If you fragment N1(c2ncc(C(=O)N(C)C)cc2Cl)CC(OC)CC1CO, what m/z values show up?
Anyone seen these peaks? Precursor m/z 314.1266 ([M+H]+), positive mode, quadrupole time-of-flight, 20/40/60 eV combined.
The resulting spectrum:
strong (>30%): 282.101 296.116 314.127
medium (5-30%): 181.017 224.059 238.075 256.086 264.091
Ion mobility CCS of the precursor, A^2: 173.8
